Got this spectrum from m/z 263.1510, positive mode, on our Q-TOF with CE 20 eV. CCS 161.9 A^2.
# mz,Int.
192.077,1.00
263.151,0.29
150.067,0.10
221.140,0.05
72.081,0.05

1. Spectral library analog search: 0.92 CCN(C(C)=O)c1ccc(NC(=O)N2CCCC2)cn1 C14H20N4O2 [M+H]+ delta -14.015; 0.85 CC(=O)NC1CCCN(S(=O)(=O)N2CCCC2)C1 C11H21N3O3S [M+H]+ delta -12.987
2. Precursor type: [M+H]+
3. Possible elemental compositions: C10H19FN4O3 (-1.5 ppm), C13H18N4O2 (+2.9 ppm), C11H23N2O3P (-3.5 ppm), C8H18F4N4O (+7.8 ppm), C12H22O6 (+8.0 ppm); 8 CHNOPSFCl formulas within 10 ppm
4. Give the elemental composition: C13H18N4O2
5. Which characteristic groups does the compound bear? amide; urea; pyridine; pyrrolidine
6. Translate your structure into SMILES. CC(=O)N(C)c1ccc(NC(=O)N2CCCC2)cn1
